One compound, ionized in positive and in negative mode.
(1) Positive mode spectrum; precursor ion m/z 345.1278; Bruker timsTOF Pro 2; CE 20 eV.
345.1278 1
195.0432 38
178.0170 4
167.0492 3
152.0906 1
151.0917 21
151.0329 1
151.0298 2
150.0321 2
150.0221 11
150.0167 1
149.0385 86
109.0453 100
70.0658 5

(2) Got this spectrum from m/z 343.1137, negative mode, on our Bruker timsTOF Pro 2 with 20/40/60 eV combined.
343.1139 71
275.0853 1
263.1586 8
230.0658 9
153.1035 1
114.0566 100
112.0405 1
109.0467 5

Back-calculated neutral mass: 344.1205 from 345.1278 as [M+H]+; 344.1210 from 343.1137 as [M-H]-.
Question: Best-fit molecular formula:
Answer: C15H21FN2O4S
Question: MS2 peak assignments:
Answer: from the [M+H]+ precursor, 195.0432 C5H11N2O4S+, 151.0917 C10H12F+, 150.0221 C4H8NO3S+, 109.0453 C7H6F+, 70.0658 C4H8N+
Question: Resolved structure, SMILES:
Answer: CCC(Cc1ccc(F)cc1)NS(=O)(=O)N1CCCC1C(=O)O
